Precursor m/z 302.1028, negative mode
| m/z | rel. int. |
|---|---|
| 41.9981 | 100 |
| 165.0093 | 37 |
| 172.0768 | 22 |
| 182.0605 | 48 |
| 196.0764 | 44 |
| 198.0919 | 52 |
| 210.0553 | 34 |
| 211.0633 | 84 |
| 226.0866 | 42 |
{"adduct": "[M-H]-", "candidate_formulas": "C14H19F2NO2S (-1.3 ppm), C10H18N5O4P (+1.4 ppm), C16H17NO5 (-2.0 ppm), C11H17F4NO4 (+2.3 ppm), C7H19F2N7S2 (-3.5 ppm); 17 CHNOPSFCl formulas within 5 ppm", "formula": "C16H17NO5", "precursor_ion": "C16H16NO5-", "groups": "carboxylic acid; amide; methoxy; benzene ring; furan", "smiles": "COc1ccc(C)cc1C(=O)NCc1cc(C(=O)O)c(C)o1", "instrument": "Orbitrap ID-X", "collision_energy": "NCE 60%"}
